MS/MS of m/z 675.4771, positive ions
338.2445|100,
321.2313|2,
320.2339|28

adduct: [2M+H]+
formula: C18H31N3O3
fragments: 338.2445 C18H32N3O3+; 320.2339 C18H30N3O2+
rdbe: 5
smiles: Cc1noc(C)c1C(C)CNC(=O)NCC(C)(O)C1CCCCC1
instrument: Bruker timsTOF Pro 2
collision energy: 20 eV
ccs: 262.0
